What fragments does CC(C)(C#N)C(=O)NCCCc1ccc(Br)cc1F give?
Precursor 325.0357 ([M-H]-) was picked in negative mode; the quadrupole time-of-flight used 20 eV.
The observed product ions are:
<mz>68.051 78.919 235.974 255.978 257.980 325.036</mz>
<intensity>59 35 11 66 12 100</intensity>
CCS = 169.8
